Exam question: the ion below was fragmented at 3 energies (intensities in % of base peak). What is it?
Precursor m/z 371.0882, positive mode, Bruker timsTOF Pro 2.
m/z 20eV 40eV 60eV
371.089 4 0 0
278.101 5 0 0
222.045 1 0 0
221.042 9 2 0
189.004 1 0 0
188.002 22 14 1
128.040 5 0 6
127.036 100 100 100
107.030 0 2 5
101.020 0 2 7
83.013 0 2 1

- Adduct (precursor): [M+H]+
- Which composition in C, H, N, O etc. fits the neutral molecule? C16H16F2N2O4S
- Give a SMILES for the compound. CNS(=O)(=O)c1cc(C(=O)N(Cc2ccc(F)cc2F)C2CC2)co1
- Molecule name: N-cyclopropyl-N-[(2,4-difluorophenyl)methyl]-5-(methylsulfamoyl)furan-3-carboxamide
